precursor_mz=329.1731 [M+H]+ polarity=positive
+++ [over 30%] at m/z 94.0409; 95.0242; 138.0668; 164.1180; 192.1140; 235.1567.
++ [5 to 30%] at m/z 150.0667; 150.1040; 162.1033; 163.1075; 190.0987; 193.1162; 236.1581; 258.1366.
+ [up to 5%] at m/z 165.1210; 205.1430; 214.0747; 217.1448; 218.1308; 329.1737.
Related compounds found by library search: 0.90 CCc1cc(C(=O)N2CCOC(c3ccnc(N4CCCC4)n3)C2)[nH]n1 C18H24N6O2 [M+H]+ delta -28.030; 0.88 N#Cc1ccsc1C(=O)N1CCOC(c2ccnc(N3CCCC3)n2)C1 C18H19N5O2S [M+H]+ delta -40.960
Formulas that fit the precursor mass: C14H25N4O3P (-1.8 ppm), C12H28N2O6S (-3.0 ppm), C16H20N6O2 (+3.2 ppm), C15H30ClFO2S (+5.8 ppm), C11H20F4N6O (+7.2 ppm); 44 CHNOPSFCl formulas within 10 ppm
MolecularFormula: C16H20N6O2
SMILES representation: O=C(c1cc[nH]n1)N1CCOC(c2ccnc(N3CCCC3)n2)C1
Instrument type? Bruker timsTOF Pro 2
CE: 40 eV
Collision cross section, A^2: 178.6
